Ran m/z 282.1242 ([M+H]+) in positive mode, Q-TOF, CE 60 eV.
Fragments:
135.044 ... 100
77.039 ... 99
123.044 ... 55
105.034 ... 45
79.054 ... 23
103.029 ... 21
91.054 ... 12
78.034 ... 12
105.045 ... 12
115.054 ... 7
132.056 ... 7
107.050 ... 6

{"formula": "C16H15N3O2", "groups": "aniline nitrogen; nitrile; benzene ring; pyridine", "smiles": "N#Cc1cccnc1NCc1ccc2c(c1)OCCCO2"}
